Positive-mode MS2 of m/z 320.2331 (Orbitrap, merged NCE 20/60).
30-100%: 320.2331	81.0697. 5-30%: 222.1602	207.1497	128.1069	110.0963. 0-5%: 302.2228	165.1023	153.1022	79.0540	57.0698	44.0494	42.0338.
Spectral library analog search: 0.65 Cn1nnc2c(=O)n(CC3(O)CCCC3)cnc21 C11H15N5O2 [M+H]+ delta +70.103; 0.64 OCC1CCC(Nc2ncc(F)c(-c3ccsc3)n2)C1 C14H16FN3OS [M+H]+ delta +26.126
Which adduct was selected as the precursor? [M+H]+
State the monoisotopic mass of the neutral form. 319.2260
Formulas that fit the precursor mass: C18H29N3O2 (-0.5 ppm), C11H29N9S (-2.6 ppm), C11H26FN9O (+4.4 ppm); 5 CHNOPSFCl formulas within 5 ppm
Give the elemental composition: C18H29N3O2
Main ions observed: 222.1602 C12H20N3O+; 207.1497 C12H19N2O+; 128.1069 C7H14NO+; 110.0963 C7H12N+; 81.0697 C6H9+
Diagnostic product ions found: 57.0698 = butyl cation
Output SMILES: CC(C)(C)c1ccc(=O)n(CC2CN(C3CCCCC3O)C2)n1
